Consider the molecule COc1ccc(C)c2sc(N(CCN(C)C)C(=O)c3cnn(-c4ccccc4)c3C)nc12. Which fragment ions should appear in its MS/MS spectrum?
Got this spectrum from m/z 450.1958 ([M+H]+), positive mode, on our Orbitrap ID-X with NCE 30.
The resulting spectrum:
	405.1382 / 11% = C22H21N4O2S+
	185.0710 / 100% = C11H9N2O+
	72.0806 / 19% = C4H10N+
